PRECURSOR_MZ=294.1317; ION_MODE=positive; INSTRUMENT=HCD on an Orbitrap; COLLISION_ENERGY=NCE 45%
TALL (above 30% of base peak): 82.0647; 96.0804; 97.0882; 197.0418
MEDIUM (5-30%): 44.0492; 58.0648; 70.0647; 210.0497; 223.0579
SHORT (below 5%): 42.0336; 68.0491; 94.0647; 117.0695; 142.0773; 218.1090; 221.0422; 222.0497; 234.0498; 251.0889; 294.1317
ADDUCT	[M+H]+
FORMULA	C19H19NS
SMILES	CN1CCC(=C2c3ccccc3Sc3ccccc32)CC1
NAME	pimethixene
